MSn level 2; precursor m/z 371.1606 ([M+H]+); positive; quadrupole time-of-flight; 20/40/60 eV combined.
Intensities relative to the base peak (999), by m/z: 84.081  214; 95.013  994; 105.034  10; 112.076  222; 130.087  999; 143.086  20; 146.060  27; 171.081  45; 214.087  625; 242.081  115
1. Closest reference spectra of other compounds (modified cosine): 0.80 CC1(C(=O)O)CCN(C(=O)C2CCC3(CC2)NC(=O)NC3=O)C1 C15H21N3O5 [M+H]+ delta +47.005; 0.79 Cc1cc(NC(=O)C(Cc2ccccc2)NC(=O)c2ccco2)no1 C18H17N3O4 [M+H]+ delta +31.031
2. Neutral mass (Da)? 370.1529
3. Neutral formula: C20H22N2O5
4. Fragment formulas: 214.087 C13H12NO2+; 130.087 C6H12NO2+; 95.013 C5H3O2+
5. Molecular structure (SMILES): O=C(NC(Cc1ccccc1)C(=O)N1CCCC(C(=O)O)C1)c1ccco1
